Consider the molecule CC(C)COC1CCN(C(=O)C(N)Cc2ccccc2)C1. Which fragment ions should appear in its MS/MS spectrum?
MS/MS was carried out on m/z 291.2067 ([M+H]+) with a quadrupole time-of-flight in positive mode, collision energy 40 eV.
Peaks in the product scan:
[70.0668, 7]
[77.0400, 3]
[91.0554, 2]
[93.0709, 4]
[103.0552, 21]
[120.0815, 100]
[144.1393, 20]
Collision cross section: 175.2
